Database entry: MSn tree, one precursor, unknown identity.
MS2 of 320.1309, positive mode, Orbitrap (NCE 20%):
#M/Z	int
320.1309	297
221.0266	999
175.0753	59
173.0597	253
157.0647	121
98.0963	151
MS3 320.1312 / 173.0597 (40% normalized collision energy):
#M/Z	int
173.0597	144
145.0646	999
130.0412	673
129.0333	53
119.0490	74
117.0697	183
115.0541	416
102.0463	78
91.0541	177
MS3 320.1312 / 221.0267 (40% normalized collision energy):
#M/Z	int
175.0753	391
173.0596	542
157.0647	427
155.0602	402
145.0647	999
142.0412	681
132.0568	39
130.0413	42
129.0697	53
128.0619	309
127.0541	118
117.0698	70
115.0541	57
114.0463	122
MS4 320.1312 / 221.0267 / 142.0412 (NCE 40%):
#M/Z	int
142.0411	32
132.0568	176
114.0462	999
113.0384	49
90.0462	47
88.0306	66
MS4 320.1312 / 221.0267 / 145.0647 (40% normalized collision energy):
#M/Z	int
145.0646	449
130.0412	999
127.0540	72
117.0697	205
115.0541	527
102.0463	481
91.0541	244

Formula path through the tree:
C17H22NO3S+, minus C6H13N gives C11H9O3S+, minus CH3O2S gives C10H6O+
C17H22NO3S+, minus C6H13N gives C11H9O3S+, minus CO2S gives C10H9O+
{"adduct": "[M+H]+", "formula": "C17H21NO3S", "smiles": "COc1ccc(S(=O)(=O)N2CCCC(C)C2)c2ccccc12"}
